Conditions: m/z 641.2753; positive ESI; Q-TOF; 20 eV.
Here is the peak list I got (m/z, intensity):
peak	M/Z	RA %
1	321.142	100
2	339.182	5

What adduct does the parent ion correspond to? [2M+H]+
Proposed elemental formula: C17H18F2N2O2
Calc. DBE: 9
